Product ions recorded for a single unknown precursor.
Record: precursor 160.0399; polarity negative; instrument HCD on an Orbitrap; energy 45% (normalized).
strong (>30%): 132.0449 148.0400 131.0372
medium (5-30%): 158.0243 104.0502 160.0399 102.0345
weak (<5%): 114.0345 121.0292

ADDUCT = [M-H]-
FORMULA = C9H7NO2
SMILES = O=Cc1c[nH]c2cccc(O)c12
NAME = 4-hydroxy-1H-indole-3-carbaldehyde
REPORTED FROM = Arabidopsis thaliana
